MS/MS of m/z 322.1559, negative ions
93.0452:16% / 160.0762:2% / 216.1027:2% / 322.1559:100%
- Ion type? [M-H]-
- Which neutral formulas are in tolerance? C19H21N3O2 (-0.6 ppm), C11H25N5O4S (+1.4 ppm), C14H21F4N3O (+3.4 ppm), C14H24F3N3S (-3.5 ppm); 14 CHNOPSFCl formulas within 5 ppm
- Formula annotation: C19H21N3O2
- Peak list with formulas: 93.0452 C5H5N2-
- Double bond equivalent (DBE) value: 11
- Which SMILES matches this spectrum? Cc1ccc(C(=O)N2CCCC(C(=O)Nc3ccncc3)C2)cc1
- Name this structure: 1-(4-methylbenzoyl)-N-(pyridin-4-yl)piperidine-3-carboxamide
- Instrument: Orbitrap ID-X
- Energy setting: 20% (normalized)
